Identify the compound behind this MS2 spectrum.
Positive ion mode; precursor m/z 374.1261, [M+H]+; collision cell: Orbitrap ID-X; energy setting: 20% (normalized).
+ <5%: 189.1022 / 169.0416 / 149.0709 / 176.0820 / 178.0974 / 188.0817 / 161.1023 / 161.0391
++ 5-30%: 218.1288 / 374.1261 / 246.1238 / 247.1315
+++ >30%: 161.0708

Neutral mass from [M+H]+: 374.1261 - 1.0073 = 373.1188 Da.
Of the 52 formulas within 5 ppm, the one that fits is C19H20ClN3O3 (-1.3 ppm, RDBE 11).
Annotated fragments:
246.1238 C13H16N3O2+, loss of C6H5ClO
218.1288 C12H16N3O+, loss of C7H5ClO2
161.0708 C9H9N2O+, loss of C10H12ClNO2
The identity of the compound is c1(-c2ccco2)cc(CNC(=O)C(C)(C)Oc2ccc(Cl)cc2)nn1C, formula C19H20ClN3O3.
